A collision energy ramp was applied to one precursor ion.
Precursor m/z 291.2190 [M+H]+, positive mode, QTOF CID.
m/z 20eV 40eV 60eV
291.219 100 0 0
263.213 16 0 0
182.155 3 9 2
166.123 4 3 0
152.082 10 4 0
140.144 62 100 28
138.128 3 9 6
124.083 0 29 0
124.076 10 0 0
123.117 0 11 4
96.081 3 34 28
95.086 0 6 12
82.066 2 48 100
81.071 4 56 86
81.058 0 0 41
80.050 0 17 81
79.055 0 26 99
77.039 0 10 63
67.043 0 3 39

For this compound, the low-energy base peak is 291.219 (C16H27N4O+) and the high-energy base peak is 82.066 (C5H8N+).
- Identify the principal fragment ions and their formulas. 152.082 C7H10N3O+; 140.144 C9H18N+; 124.076 C7H10NO+; 123.117 C9H15+; 96.081 C6H10N+; 95.086 C7H11+; 82.066 C5H8N+; 81.071 C6H9+
- What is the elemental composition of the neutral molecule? C16H26N4O
- Structure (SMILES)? [nH]1cc(CCCCC(=O)N2CCC3(CCC(C)C3)C2)nn1
- What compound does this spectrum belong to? 1-{7-methyl-2-azaspiro[4.4]nonan-2-yl}-5-(1H-1,2,3-triazol-4-yl)pentan-1-one
